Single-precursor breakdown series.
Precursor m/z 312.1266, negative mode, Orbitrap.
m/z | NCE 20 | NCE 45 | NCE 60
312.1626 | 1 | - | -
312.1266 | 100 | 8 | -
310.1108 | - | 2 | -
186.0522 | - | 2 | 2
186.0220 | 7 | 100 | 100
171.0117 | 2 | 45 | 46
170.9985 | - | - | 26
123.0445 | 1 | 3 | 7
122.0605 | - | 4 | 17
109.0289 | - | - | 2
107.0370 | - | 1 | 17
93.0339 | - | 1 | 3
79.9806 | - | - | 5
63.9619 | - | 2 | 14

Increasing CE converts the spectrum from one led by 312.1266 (C15H22NO4S-) to one led by 186.0220 (C7H8NO3S-).
Adduct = [M-H]-
Fragments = 186.0220 C7H8NO3S-; 171.0117 C7H7O3S-; 170.9985 C6H5NO3S-; 63.9619 O2S-
Formula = C15H23NO4S
Smiles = c1ccc(OC)cc1S(=O)(=O)NCC(O)C1CCCCC1
